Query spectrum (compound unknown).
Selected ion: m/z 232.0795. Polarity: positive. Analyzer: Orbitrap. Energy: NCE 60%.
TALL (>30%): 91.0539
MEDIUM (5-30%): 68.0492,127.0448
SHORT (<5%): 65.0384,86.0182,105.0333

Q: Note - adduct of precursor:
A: [M]+
Q: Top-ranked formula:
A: C13H14NOS+
Q: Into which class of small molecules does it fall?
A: Carbonyl compounds
Q: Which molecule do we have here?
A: Alagebrium
Q: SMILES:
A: Cc1sc[n+](CC(=O)c2ccccc2)c1C
